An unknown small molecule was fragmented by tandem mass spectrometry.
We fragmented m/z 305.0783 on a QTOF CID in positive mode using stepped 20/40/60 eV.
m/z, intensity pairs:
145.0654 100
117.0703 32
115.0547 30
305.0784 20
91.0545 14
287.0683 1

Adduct [M+H]+ -> M = 305.0783 - 1.0073 = 304.0710 Da
Taking C15H16N2OS2 from the 68 candidates at 10 ppm (+2.0 ppm error, RDBE 9).
Identify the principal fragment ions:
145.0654 C10H9O+, loss of C5H8N2S2
117.0703 C9H9+, loss of C6H8N2OS2
115.0547 C9H7+, loss of C6H10N2OS2
91.0545 C7H7+, loss of C8H10N2OS2; benzyl/tropylium
Here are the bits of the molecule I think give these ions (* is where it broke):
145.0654 *C(=O)c1ccc2c(c1)CCC2
117.0703 *c1ccc2c(c1)CCC2
115.0547 *c1ccc2c(c1)CCC2
Confirmed: CSc1sc(NC(=O)c2ccc3c(c2)CCC3)nc1C (C15H16N2OS2).
